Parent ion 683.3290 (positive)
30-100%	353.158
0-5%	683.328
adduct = [2M+Na]+
formula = C17H22N4O3
instrument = Bruker timsTOF Pro 2
collision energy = 20 eV
ccs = 265.5
